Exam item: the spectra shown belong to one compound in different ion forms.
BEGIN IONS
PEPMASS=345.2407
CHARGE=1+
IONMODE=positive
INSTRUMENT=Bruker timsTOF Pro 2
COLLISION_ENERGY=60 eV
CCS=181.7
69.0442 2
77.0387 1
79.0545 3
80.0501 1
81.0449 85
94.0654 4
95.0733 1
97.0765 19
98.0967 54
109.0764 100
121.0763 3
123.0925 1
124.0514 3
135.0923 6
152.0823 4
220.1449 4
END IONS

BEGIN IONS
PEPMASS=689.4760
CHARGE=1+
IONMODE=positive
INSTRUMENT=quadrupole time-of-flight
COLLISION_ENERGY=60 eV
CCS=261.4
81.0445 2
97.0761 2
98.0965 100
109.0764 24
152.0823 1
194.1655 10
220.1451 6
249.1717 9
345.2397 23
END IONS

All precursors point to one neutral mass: 344.2334 from 345.2407 as [M+H]+, 344.2344 from 689.4760 as [2M+H]+.
- Empirical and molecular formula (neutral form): C18H28N6O
- Interpreted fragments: from the [2M+H]+ precursor, 345.2397 C18H29N6O+, 249.1717 C13H21N4O+, 194.1655 C11H20N3+, 109.0764 C6H9N2+, 98.0965 C6H12N+
- Annotation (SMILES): CCn1cc(CNC(=O)N2CCCCCC2c2c(C)n[nH]c2C)cn1
